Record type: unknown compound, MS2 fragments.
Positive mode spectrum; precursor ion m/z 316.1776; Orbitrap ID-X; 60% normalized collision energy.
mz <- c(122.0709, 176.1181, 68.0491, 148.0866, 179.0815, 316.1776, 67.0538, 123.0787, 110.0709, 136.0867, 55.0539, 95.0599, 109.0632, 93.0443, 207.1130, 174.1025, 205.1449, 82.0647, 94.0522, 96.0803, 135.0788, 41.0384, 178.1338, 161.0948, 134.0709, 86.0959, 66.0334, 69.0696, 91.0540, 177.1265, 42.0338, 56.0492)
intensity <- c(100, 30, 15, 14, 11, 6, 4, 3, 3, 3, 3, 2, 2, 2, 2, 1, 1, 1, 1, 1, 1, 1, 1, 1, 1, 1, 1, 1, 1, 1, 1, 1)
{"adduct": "[M+H]+", "neutral_mass": "315.1695", "precursor_ion": "C16H22N5O2+", "formula": "C16H21N5O2", "rdbe": "9", "groups": "imide; urea; piperidine; pyrimidine", "smiles": "Cc1cc(N2CCC(N3CC(=O)N(C4CC4)C3=O)CC2)ncn1"}
